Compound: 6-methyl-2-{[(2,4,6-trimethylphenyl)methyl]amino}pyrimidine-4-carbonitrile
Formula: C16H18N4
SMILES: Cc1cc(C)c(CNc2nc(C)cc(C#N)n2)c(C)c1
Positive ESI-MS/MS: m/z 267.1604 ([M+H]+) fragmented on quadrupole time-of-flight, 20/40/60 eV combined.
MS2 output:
  77.040|5
  79.055|4
  91.030|3
  91.055|11
  103.055|4
  105.045|3
  105.071|18
  115.055|6
  117.070|10
  118.078|6
  120.056|2
  131.086|3
  133.102|100
  147.067|57
Ion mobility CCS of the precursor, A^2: 242.5
